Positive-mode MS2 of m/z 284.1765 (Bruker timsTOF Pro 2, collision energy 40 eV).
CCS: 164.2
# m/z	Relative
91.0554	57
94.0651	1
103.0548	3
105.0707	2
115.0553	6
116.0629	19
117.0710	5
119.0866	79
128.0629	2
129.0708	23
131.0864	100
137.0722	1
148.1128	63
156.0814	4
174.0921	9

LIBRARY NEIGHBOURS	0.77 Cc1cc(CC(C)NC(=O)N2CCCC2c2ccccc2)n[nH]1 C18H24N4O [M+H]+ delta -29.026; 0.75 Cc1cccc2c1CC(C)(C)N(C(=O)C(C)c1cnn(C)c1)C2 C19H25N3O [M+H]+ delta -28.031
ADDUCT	[M+H]+
NEUTRAL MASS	283.1685
CANDIDATE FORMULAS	C17H21N3O (+2.7 ppm), C15H26NO2P (-3.2 ppm), C13H27ClFNO2 (-7.8 ppm), C14H25N3OS (-9.2 ppm); 14 CHNOPSFCl formulas within 10 ppm
FORMULA	C17H21N3O
FRAGMENTS	148.1128 C10H14N+, 131.0864 C10H11+, 119.0866 C9H11+
DIAGNOSTIC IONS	91.0554 = benzyl/tropylium
SMILES	N(CC1(CC#N)CC1)C(=O)N1CCc2ccccc2CC1
